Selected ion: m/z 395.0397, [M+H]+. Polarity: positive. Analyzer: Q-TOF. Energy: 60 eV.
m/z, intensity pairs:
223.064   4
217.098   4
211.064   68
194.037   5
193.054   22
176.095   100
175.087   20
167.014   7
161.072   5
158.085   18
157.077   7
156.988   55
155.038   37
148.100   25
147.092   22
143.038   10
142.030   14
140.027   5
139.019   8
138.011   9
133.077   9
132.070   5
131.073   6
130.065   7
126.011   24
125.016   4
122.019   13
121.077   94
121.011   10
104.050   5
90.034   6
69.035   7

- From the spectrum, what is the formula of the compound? C18H16Cl2N2O2S
- Please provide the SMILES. C1CCN(c2ccc(Cl)c(NC(=O)CSc3ccccc3Cl)c2)C1=O
- Which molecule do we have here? N-[2-chloro-5-(2-oxopyrrolidin-1-yl)phenyl]-2-[(2-chlorophenyl)sulfanyl]acetamide
